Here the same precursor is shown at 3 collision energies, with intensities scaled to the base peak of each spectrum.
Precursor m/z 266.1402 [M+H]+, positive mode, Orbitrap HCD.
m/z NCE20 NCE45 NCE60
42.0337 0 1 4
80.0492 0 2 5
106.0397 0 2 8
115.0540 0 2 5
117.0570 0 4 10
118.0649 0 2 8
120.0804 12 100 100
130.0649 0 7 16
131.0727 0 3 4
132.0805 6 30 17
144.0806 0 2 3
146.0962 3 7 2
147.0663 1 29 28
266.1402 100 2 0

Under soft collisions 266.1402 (C15H16N5+) leads; under hard collisions 120.0804 (C8H10N+) leads.
Question: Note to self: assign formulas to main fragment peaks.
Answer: 147.0663 C7H7N4+; 132.0805 C9H10N+; 130.0649 C9H8N+; 120.0804 C8H10N+
Question: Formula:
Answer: C15H15N5
Question: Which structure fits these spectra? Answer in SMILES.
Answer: N#Cc1cncc(N2CCCC(c3ccncc3)C2)n1
